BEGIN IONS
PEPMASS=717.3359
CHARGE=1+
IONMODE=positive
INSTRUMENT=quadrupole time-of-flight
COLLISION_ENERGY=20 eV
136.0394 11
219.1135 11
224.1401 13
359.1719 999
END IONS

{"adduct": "[2M+H]+", "formula": "C18H22N4O4", "fragments": "359.1719 C18H23N4O4+", "smiles": "n1c(O)ccc(C(=O)N2CCCCC2c2nnc(C3CCCO3)o2)c1C"}
